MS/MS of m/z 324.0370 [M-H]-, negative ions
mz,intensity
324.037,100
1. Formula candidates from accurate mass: C14H15NO4S2 (+0.1 ppm), C13H13FN3O2PS (-2.3 ppm), C9H10F3N5O3S (-4.2 ppm), C11H8FN5O6 (-4.9 ppm); 43 CHNOPSFCl formulas within 5 ppm
2. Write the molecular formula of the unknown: C14H15NO4S2
3. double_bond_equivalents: 8
4. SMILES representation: Cc1ccc(S(=O)(=O)NS(=O)(=O)c2ccc(C)cc2)cc1
5. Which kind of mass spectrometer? Orbitrap ID-X
6. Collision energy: NCE 20%
